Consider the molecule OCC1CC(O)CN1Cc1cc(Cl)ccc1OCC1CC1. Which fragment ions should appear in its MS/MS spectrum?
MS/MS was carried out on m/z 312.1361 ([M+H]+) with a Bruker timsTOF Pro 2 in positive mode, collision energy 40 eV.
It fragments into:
91.055 ... 4 C7H7+; 103.055 ... 14;
115.055 ... 3 C9H7+; 116.071 ... 3 C5H10NO2+;
125.016 ... 100 C7H6Cl+; 130.086 ... 3 C6H12NO2+;
131.050 ... 10 C9H7O+; 131.087 ... 12 C10H11+;
132.058 ... 29; 139.032 ... 26 C8H8Cl+;
141.011 ... 52 C7H6ClO+; 141.071 ... 6 C11H9+;
144.058 ... 6; 145.066 ... 46 C10H9O+;
153.011 ... 44 C8H6ClO+; 159.081 ... 14 C11H11O+;
160.089 ... 44; 167.027 ... 51 C9H8ClO+;
180.034 ... 3 C10H9ClO+; 195.059 ... 5 C11H12ClO+
CCS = 171.2
